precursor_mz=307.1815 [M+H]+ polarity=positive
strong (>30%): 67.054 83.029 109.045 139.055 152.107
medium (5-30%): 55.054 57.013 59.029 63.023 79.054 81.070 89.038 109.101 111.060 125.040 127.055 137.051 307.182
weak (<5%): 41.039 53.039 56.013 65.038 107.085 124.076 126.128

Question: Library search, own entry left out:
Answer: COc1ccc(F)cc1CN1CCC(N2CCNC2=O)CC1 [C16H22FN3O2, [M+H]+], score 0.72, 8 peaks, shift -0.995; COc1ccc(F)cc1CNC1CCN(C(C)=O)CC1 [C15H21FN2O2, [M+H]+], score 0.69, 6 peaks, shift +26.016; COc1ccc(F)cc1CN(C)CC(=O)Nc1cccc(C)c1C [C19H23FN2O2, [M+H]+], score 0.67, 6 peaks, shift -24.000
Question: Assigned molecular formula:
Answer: C17H23FN2O2
Question: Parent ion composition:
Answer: C17H24FN2O2+
Question: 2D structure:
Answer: COc1ccc(F)cc1CNC(=O)N1CCC2(CCC2)CC1
Question: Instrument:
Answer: Orbitrap ID-X, MSn scans merged into one pseudo-MS2
Question: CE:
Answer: NCE 20/30/40/60 merged
